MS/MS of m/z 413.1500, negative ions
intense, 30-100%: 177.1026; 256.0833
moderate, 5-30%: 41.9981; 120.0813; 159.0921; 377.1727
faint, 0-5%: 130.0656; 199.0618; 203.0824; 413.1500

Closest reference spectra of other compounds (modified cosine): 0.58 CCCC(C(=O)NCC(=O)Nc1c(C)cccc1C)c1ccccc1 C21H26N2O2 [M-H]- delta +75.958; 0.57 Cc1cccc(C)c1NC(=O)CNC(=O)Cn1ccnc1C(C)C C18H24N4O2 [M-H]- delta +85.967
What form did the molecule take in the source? [M+Cl]-
Composition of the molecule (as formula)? C20H22N6O2
Putative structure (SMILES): c1(C)cccc(C)c1NC(=O)CNC(=O)NCc1ccnc(-n2ccnc2)c1
Instrument: Orbitrap ID-X
CE: NCE 20/30/60 merged
